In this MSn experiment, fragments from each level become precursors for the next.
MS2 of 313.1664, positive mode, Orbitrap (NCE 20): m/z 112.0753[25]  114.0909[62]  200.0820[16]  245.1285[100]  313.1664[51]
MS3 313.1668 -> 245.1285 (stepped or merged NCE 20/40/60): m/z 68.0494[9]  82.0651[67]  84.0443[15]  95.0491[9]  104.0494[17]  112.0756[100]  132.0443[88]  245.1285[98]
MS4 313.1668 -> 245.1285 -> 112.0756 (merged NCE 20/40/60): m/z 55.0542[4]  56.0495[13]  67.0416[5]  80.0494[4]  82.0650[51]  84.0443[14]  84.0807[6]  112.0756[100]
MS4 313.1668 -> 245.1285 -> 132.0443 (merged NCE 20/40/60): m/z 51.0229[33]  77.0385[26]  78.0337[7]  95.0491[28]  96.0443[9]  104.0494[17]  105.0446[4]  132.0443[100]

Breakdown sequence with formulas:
C17H21N4O2+ -(C3H4N2)-> C14H17N2O2+ -(C8H7NO)-> C6H10NO+
C17H21N4O2+ -(C3H4N2)-> C14H17N2O2+ -(C6H11NO)-> C8H6NO+
Question: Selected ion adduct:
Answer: [M+H]+
Question: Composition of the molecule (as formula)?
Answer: C17H20N4O2
Question: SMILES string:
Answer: O=C(Nc1cccc(Cn2cccn2)c1)N1C2CCC1COC2
